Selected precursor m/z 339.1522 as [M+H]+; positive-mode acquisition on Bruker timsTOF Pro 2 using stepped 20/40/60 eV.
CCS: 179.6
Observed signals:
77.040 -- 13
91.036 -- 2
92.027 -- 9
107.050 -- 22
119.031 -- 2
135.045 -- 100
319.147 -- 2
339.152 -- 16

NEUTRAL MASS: 338.1442
PRECURSOR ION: C17H21F2N2O3+
FORMULA: C17H20F2N2O3
GROUPS: amide; methoxy; benzene ring; piperazine
SMILES: COc1cccc(C(=O)N2CCN(C(=O)C3(C(F)F)CC3)CC2)c1
